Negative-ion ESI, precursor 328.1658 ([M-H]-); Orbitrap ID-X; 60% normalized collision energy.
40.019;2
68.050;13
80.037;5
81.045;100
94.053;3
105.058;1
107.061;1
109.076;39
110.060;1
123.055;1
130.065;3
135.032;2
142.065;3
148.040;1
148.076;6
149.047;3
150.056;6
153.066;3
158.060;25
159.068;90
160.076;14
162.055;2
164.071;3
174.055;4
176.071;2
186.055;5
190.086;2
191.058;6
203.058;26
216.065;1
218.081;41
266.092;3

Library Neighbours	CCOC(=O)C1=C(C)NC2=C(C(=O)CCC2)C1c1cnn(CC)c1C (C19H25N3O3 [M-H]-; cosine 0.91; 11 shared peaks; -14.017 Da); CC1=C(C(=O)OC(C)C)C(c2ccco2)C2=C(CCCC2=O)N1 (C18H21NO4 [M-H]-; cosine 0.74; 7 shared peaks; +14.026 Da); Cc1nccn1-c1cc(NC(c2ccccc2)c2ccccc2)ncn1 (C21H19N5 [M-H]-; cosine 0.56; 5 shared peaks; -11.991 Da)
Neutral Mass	329.1739
Formula	C18H23N3O3
Fragments	218.081 C12H12NO3-, 203.058 C11H9NO3-, 160.076 C10H10NO-, 159.068 C10H9NO-, 158.060 C10H8NO-, 109.076 C6H9N2-, 81.045 C4H5N2-, 68.050 C4H6N-
Smiles	c1(C2C(C(=O)OC)=C(C)NC3=C2C(=O)CCC3)cn(CC)nc1C
